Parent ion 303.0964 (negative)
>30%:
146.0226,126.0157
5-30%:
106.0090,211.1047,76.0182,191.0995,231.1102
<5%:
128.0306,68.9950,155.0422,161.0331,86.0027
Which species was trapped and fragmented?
[M-H]-
Theoretical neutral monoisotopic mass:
304.1035
Formulas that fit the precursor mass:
C13H15F3N2O3 (+0.7 ppm), C9H17N6O4P (-4.0 ppm), C7H18ClFN6O4 (-8.3 ppm); 46 CHNOPSFCl formulas within 10 ppm
What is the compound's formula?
C13H15F3N2O3
Proposed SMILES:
CCC(C)C(NC(=O)c1ccc(C(F)(F)F)cn1)C(=O)O
Instrument:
Bruker timsTOF Pro 2
Which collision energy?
40 eV
Collision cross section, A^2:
182.4
